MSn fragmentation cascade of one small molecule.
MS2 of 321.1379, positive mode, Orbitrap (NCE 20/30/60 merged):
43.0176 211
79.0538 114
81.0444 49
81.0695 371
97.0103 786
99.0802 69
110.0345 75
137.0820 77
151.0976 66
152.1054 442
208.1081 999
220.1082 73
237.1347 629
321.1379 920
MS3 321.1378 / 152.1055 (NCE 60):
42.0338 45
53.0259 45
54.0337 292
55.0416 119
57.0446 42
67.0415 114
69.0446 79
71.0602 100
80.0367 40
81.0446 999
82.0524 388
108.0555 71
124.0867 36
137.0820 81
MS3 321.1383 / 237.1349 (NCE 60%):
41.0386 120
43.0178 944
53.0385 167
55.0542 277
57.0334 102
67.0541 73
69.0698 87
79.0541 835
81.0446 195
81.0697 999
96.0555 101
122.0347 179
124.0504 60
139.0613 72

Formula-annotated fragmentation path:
C15H21N4O2S+, minus C8H9O2S gives C7H12N4+
C15H21N4O2S+, minus C4H4S gives C11H17N4O2+
Adduct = [M+H]+
Formula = C15H20N4O2S
Smiles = O=C(NCc1cccs1)Nc1cnn(CC2CCCCO2)c1
